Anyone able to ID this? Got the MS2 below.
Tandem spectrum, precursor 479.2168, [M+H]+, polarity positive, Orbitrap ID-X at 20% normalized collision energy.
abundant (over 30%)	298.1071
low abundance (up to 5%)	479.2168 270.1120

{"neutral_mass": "478.2104", "precursor_ion": "C27H31N2O6+", "fragments": "298.1071 C17H16NO4+", "formula": "C27H30N2O6", "rdbe": "14", "groups": "amide; methoxy; aniline nitrogen; benzene ring", "smiles": "COc1ccc(CCNC(=O)COc2coc(CN3c4ccccc4CC3C)cc2=O)cc1OC"}
